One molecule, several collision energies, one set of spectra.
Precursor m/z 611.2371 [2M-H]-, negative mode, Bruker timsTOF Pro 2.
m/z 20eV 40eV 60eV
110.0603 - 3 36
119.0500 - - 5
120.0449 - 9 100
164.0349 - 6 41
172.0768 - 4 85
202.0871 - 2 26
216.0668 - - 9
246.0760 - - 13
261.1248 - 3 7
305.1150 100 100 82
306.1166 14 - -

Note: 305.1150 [C15H17N2O5-] is the top peak at low CE, replaced by 120.0449 [C7H6NO-] once the energy is high.
Question: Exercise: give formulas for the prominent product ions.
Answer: 305.1150 C15H17N2O5-; 246.0760 C13H12NO4-; 202.0871 C12H12NO2-; 172.0768 C11H10NO-; 164.0349 C8H6NO3-; 120.0449 C7H6NO-; 110.0603 C6H8NO-
Question: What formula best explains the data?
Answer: C15H18N2O5
Question: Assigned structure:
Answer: NC(=O)CC1(NC(=O)c2ccc(C(=O)O)cc2)CCOCC1
Question: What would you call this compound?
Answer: 4-{[4-(carbamoylmethyl)oxan-4-yl]carbamoyl}benzoic acid
